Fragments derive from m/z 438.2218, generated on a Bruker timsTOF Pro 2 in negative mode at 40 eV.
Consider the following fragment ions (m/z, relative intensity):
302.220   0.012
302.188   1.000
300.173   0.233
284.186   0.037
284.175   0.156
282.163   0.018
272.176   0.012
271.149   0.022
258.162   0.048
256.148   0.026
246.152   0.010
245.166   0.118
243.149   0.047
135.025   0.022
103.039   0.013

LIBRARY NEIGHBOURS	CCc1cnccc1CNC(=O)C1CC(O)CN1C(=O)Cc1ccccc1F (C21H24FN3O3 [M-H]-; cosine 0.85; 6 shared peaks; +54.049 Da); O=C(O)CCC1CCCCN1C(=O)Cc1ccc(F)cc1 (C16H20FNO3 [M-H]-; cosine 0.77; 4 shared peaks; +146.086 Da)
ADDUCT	[M-H]-
NEUTRAL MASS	439.2271
FORMULA	C25H30FN3O3
PRECURSOR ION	C25H29FN3O3-
SMILES	O=C(NC1CC(C)N(Cc2ccccc2)C1)C1CC(O)CN1C(=O)Cc1ccccc1F
